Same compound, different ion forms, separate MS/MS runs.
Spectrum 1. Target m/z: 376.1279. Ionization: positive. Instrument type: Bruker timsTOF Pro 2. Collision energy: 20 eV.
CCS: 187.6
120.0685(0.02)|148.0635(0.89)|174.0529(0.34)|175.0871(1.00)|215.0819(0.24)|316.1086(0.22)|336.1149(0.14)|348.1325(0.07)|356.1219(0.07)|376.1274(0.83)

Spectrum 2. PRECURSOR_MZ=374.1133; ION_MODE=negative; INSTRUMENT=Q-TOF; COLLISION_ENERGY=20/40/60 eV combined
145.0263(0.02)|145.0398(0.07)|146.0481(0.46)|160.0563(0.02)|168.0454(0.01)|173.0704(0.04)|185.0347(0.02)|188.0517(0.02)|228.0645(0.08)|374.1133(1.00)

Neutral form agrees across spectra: 375.1206 from 376.1279 as [M+H]+, 375.1206 from 374.1133 as [M-H]-.
{"formula": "C19H16F3N3O2", "fragments": "from the [M-H]- precursor, 228.0645 C11H9F3NO-; 173.0704 C10H9N2O-; 146.0481 C8H6N2O-; 145.0398 C8H5N2O-", "smiles": "O=C1Cc2cc(NC3CCN(c4ccccc4C(F)(F)F)C3=O)ccc2N1"}
